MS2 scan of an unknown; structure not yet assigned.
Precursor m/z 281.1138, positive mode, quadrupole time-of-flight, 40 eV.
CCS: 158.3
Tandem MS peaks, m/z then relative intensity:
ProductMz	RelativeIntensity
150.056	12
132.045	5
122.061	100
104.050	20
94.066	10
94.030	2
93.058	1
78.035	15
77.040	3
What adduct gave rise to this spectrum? [M+H]+. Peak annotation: 150.056 C8H8NO2+; 132.045 C8H6NO+; 122.061 C7H8NO+; 104.050 C7H6N+; 94.066 C6H8N+; 78.035 C5H4N+. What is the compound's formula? C13H16N2O5. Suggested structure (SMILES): CCOc1cccnc1C(=O)N1CCOC(C(=O)O)C1. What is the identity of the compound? 4-(3-ethoxypyridine-2-carbonyl)morpholine-2-carboxylic acid.
